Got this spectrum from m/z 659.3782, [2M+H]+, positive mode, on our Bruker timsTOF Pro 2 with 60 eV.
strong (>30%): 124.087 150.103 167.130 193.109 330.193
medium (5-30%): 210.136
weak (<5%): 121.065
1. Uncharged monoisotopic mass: 329.1852
2. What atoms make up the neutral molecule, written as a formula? C17H23N5O2
3. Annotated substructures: phenol, urea, benzene ring
4. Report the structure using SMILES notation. CC(NC(=O)NC(C)c1nnc2n1CCCC2)c1cccc(O)c1
